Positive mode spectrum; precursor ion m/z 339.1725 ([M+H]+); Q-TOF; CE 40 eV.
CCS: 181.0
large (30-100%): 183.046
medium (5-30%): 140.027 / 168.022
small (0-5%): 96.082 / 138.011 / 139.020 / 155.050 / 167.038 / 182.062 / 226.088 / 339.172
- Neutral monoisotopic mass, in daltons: 338.1642
- Which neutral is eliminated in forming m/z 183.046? C8H16N2O
- Molecular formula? C17H23FN2O4
- Predicted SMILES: C1C2C(CCN1C)OCCN2C(=O)c1c(F)ccc(OC)c1OC
